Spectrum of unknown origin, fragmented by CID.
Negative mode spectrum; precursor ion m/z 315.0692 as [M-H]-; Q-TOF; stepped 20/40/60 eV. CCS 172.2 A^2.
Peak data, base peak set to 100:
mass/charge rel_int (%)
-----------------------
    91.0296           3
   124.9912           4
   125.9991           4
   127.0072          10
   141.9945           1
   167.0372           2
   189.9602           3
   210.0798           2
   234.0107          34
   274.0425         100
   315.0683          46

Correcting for [M-H]-, the parent compound comes out at 315.0692 + 1.0073 = 316.0765 Da.
With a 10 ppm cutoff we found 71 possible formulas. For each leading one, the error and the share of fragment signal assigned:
C12H14ClF5N2 -0.3 ppm, 99%
C12H17ClN4O2S +1.3 ppm, 100%
C11H17N4O3PS +1.8 ppm, 100%
C10H16N6O2S2 -3.6 ppm, 99%
C8H15F3N6S2 +4.1 ppm, 100%
Explained-intensity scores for C12H17ClN4O2S and C8H15F3N6S2 are indistinguishable; the molecular formula is C12H17ClN4O2S (+1.3 ppm, RDBE 6).
Sub-formulas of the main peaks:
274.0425 C10H13ClN3O2S-, loss of C2H3N
234.0107 C7H9ClN3O2S-, loss of C5H7N
127.0072 C5H4ClN2-, loss of C7H12N2O2S
125.9991 C5H3ClN2-, loss of C7H13N2O2S
124.9912 C5H2ClN2-, loss of C7H14N2O2S
91.0296 C5H3N2-, loss of C7H13ClN2O2S
These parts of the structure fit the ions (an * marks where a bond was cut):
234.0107 *NS(=O)(=O)c1cnc(NCC)c(Cl)c1
127.0072 *Nc1ncc(*)cc1Cl
125.9991 *Nc1ncc(*)cc1Cl
124.9912 *Nc1ncc(*)cc1Cl
Pretty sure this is CCNc1ncc(S(=O)(=O)NC(CC)CC#N)cc1Cl - formula checks out as C12H17ClN4O2S.
